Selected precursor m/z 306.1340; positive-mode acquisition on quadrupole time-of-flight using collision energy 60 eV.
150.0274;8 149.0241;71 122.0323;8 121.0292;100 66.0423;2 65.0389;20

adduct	[M+H]+
formula	C16H19NO5
fragments	149.0241 C8H5O3+; 121.0292 C7H5O2+; 65.0389 C5H5+
smiles	CCOC(=O)C1(NC(=O)c2ccc3c(c2)OCO3)CCCC1
name	ethyl 1-(1,3-dioxaindane-5-amido)cyclopentane-1-carboxylate
